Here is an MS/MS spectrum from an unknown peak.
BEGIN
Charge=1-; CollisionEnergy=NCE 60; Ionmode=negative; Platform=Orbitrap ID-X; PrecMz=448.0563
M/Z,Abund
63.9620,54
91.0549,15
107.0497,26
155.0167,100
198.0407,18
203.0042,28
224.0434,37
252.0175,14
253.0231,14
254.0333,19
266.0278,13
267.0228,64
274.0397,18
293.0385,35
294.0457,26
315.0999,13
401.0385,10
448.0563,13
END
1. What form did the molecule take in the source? [M-H]-
2. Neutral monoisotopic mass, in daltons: 449.0633
3. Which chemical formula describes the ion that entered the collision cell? C18H12F6N3O2S-
4. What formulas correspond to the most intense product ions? 401.0385 C17H10F5N2O2S-, 274.0397 C11H5F5N3-, 224.0434 C10H5F3N3-, 203.0042 C5HF6N2-, 155.0167 C7H7O2S-, 91.0549 C7H7-, 63.9620 O2S-
5. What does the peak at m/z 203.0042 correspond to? C5HF6N2-
6. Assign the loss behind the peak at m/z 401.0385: CH2FN
7. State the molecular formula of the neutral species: C18H13F6N3O2S
8. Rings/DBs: 11
9. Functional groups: aniline nitrogen, sulfonamide, benzene ring, pyrazole, trifluoromethyl
10. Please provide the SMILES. Cc1ccc(S(=O)(=O)Nc2ccc(-n3nc(C(F)(F)F)cc3C(F)(F)F)cc2)cc1
11. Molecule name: Pyr10
